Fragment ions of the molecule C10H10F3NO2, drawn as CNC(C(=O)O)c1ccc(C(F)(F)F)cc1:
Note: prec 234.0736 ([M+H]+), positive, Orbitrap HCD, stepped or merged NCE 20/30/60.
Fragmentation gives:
strong (>30%): 127.035 188.068
medium (5-30%): 42.034 175.037 203.031 234.074
